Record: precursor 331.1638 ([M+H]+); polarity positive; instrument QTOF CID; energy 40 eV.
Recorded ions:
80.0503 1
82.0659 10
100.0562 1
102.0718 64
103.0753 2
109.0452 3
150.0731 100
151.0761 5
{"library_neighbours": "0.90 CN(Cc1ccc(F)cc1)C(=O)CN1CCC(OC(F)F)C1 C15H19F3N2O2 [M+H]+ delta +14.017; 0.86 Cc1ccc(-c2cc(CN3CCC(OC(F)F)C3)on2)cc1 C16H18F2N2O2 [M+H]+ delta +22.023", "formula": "C16H21F3N2O2", "diagnostic_ions": "109.0452 = fluorobenzyl", "smiles": "CCN(Cc1cccc(F)c1)C(=O)CN1CCC(OC(F)F)C1"}
